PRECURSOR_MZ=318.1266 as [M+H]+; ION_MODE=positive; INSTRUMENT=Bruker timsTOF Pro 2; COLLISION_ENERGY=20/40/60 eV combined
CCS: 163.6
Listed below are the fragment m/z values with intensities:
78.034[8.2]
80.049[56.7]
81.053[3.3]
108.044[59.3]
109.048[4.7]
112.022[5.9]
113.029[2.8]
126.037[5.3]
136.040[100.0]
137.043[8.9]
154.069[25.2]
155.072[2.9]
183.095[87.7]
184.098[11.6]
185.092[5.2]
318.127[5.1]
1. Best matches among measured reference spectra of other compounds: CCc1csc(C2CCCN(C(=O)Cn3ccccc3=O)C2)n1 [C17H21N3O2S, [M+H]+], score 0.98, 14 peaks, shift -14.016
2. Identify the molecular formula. C16H19N3O2S
3. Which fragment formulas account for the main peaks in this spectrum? 183.095 C9H15N2S+, 154.069 C8H12NS+, 136.040 C7H6NO2+, 108.044 C6H6NO+, 80.049 C5H6N+
4. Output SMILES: Cc1csc(C2CCCN(C(=O)Cn3ccccc3=O)C2)n1
